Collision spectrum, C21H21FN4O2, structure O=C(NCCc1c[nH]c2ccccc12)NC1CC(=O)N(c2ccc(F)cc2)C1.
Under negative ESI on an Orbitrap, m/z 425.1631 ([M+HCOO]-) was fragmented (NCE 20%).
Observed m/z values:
44.9977 (5), 159.0920 (8), 176.0508 (89), 202.0976 (100), 379.1567 (50)
